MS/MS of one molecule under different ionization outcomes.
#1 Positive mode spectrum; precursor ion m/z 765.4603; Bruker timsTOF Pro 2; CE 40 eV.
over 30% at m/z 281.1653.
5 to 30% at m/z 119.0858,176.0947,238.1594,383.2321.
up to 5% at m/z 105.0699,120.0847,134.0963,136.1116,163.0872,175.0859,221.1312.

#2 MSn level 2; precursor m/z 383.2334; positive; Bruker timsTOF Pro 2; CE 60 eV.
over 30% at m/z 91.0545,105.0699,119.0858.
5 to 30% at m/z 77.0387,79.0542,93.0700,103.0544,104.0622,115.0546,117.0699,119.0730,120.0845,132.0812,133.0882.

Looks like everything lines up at 382.2265 from 765.4603 as [2M+H]+; 382.2261 from 383.2334 as [M+H]+ neutral.
- Suggest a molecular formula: C23H30N2O3
- Note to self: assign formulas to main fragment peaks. from the [M+H]+ precursor, 119.0858 C9H11+, 117.0699 C9H9+, 105.0699 C8H9+, 93.0700 C7H9+, 91.0545 C7H7+
- Top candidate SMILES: c1cc(CNC(=O)NCc2ccc(COC3CCOCC3)cc2)ccc1CC
- Can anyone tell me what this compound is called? 3-[(4-ethylphenyl)methyl]-1-({4-[(oxan-4-yloxy)methyl]phenyl}methyl)urea
